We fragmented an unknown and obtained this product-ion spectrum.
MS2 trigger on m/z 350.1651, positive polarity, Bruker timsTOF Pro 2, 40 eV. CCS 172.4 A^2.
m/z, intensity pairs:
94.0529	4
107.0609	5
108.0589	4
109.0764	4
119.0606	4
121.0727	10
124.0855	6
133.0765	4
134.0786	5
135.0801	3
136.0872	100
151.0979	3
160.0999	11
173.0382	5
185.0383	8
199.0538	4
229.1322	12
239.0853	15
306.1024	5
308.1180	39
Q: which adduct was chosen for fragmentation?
[M+H]+
What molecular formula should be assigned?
C16H23N5O2S
Which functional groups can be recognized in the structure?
sulfone; pyridine; piperidine
Elucidated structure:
CC(C)n1cnnc1C1CCCN(c2ccc(S(C)(=O)=O)cn2)C1
